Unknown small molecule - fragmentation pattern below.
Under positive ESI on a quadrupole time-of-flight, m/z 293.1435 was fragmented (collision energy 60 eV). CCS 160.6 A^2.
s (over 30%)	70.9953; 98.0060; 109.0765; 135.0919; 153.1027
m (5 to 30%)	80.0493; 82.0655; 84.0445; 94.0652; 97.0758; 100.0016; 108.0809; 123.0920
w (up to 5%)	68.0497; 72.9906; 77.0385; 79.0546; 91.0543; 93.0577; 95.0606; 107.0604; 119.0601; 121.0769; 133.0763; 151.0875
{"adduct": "[M+H]+", "formula": "C14H20N4OS", "smiles": "Cc1cc(C)n(CC2CN(Cc3cscn3)CCO2)n1", "name": "2-[(3,5-dimethyl-1H-pyrazol-1-yl)methyl]-4-[(1,3-thiazol-4-yl)methyl]morpholine"}
